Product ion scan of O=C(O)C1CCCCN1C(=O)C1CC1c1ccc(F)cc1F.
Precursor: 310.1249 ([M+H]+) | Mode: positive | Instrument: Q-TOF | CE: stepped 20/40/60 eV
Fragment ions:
low abundance [below 5%]: 161.040 180.039 292.115. less abundant [5-30%]: 143.030 151.036 191.042 264.120 310.125. abundant [above 30% of base peak]: 84.081 127.036 130.087 133.046 153.052 163.036 181.047.
Ion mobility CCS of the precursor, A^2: 167.9
